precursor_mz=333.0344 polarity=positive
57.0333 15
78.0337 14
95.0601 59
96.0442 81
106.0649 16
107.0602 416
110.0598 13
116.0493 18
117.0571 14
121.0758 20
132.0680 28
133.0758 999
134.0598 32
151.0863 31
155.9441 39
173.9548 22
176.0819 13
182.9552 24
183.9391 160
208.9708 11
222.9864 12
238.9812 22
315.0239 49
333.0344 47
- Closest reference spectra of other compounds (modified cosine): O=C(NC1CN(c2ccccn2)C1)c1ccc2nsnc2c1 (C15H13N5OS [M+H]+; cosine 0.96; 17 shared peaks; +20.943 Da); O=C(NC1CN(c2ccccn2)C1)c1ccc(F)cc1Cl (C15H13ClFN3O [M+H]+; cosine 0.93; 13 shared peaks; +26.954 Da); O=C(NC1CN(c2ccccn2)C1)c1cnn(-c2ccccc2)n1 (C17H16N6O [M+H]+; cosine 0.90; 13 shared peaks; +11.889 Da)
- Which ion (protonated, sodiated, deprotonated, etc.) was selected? [M+H]+
- Monoisotopic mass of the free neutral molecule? 332.0273
- Candidate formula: C14H13BrN4O
- Fragment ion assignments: 315.0239 C14H12BrN4+; 183.9391 C6H3BrNO+; 133.0758 C8H9N2+; 107.0602 C6H7N2+; 95.0601 C5H7N2+
- Tentative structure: O=C(NC1CN(c2ccccn2)C1)c1cncc(Br)c1
- Proper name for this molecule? 5-bromo-N-[1-(pyridin-2-yl)azetidin-3-yl]pyridine-3-carboxamide
- Instrument: Orbitrap ID-X
- Which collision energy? NCE 45
